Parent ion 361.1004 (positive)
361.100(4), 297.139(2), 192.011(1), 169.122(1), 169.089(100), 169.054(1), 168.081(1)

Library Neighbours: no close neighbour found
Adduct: [M+H]+
Formula: C21H16N2O2S
Fragments: 169.089 C12H11N+
Rdbe: 15
Smiles: O=S(=O)(Nc1ccc(-c2ccccc2)cc1)c1cccc2cccnc12
Instrument: Orbitrap ID-X
Collision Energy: NCE 30
